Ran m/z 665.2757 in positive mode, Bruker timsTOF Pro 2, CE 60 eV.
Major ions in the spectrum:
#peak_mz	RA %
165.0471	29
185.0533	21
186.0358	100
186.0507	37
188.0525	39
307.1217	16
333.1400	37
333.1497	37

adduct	[2M+H]+
formula	C18H18F2N2O2
smiles	c1ccc(C(=O)N2CCc3ccccc3C2C)c(OCC(F)F)n1
name	2-[2-(2,2-difluoroethoxy)pyridine-3-carbonyl]-1-methyl-1,2,3,4-tetrahydroisoquinoline
